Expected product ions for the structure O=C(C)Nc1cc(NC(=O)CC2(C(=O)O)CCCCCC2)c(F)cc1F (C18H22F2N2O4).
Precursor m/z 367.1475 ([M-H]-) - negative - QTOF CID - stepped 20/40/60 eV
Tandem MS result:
> 30 %: 143.043 [C6H5F2N2-]	181.087 [C10H13O3-]	185.053 [C8H7F2N2O-]
5–30 %: 122.029 [C6H3FN2-]	150.024 [C7H3FN2O-]	165.047 [C8H6FN2O-]	307.127 [C16H17F2N2O2-]	367.148 [C18H21F2N2O4-]
≤ 5 %: 137.098 [C9H13O-]
CCS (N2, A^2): 188.2
